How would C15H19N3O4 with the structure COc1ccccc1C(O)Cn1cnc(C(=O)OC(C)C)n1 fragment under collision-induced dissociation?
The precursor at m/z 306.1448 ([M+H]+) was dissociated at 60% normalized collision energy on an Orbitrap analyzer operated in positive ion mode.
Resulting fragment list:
{105.0697, 100} (C8H9+);{114.0296, 49} (C3H4N3O2+);
{131.0490, 43} (C9H7O+);{246.0874, 30} (C12H12N3O3+);
{91.0540, 18} (C7H7+);{185.0583, 12} (C10H7N3O+);
{96.0190, 9} (C3H2N3O+);{103.0540, 9} (C8H7+);
{118.0411, 8} (C8H6O+);{79.0541, 8} (C6H7+);
{158.0474, 8};{121.0646, 7} (C8H9O+);
{133.0646, 7} (C9H9O+);{173.0709, 6} (C10H9N2O+);
{146.0599, 4};{119.0490, 4} (C8H7O+)
